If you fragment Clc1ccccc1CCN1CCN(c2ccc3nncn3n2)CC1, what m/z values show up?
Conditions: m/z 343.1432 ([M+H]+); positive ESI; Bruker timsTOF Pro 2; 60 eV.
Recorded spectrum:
m/z, Rel. Int., Ion
68.051, 2, C4H6N+
77.039, 31, C6H5+
83.061, 4, C4H7N2+
94.043, 2, 
97.075, 3, C5H9N2+
98.083, 3, C5H10N2+
103.055, 100, C8H7+
107.059, 2, 
107.063, 2, 
115.055, 4, C9H7+
121.052, 15, 
121.077, 3, 
125.014, 2, 
128.063, 3, C10H8+
130.063, 6, 
139.032, 32, C8H8Cl+
148.061, 3, C6H6N5+
160.059, 3, 
162.078, 4, C7H8N5+
190.108, 2, C9H12N5+
Collision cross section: 186.7
